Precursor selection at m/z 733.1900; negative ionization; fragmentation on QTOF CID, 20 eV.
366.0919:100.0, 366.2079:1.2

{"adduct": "[2M-H]-", "formula": "C19H17N3O3S"}
